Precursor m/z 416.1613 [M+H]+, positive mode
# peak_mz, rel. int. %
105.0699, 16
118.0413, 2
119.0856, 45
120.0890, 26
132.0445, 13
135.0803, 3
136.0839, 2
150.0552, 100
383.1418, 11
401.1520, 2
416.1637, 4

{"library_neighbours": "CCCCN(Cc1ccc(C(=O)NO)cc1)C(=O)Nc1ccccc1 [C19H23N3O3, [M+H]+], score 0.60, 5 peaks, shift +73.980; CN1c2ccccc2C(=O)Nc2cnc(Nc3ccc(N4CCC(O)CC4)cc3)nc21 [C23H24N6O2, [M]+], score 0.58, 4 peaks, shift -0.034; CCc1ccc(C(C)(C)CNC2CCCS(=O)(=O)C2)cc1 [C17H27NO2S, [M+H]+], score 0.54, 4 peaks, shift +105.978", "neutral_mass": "415.1532", "formula": "C24H21N3O4", "fragments": "150.0552 C8H8NO2+, 132.0445 C8H6NO+, 105.0699 C8H9+", "smiles": "O=C(NO)c1ccc(Cn2c(=O)n(CCc3ccccc3)c(=O)c3ccccc32)cc1", "instrument": "Orbitrap ID-X", "collision_energy": "NCE 20"}
